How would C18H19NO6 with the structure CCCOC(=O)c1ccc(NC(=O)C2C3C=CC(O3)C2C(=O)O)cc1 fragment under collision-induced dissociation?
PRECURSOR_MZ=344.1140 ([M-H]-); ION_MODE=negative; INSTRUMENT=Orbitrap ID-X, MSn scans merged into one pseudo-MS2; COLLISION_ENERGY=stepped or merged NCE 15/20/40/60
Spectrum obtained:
232.0977 100 [C13H14NO3-]
178.0872 74 [C10H12NO2-]
276.0866 34 [C14H14NO5-]
145.0533 34 [C9H7NO-]
91.0428 30 [C6H5N-]
135.0325 24 [C7H5NO2-]
190.0507 19 [C10H8NO3-]
146.0610 13 [C9H8NO-]
92.0506 13 [C6H6N-]
144.0455 4 [C9H6NO-]
41.0031 4 [C2HO-]
136.0404 4 [C7H6NO2-]
